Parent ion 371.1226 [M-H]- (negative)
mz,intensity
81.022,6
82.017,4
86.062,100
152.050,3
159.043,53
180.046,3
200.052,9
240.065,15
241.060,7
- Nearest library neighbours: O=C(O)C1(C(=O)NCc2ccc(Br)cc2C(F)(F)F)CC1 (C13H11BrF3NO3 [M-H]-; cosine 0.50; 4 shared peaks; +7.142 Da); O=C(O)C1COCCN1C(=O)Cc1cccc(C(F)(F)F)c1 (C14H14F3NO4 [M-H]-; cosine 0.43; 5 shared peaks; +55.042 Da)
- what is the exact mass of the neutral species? 372.1297
- Neutral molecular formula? C17H19F3N2O4
- Peak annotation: 241.060 C11H8F3N2O-, 240.065 C12H9F3NO-, 200.052 C12H7FNO-, 159.043 C8H6F3-, 86.062 C4H8NO-
- Structure, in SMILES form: CC(C)(C(=O)O)C(=O)NC1CC(=O)N(Cc2ccccc2C(F)(F)F)C1
- Which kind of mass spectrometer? Bruker timsTOF Pro 2
- Which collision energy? 40 eV
- CCS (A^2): 179.9
